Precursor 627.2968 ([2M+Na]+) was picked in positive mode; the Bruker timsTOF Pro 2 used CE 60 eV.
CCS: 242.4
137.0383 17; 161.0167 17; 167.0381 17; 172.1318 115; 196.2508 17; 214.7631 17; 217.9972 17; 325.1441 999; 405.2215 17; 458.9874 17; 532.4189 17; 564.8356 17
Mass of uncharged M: 302.1543. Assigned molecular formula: C16H19FN4O. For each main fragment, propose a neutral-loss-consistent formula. 325.1441 C16H19FN4NaO+. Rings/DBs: 9.
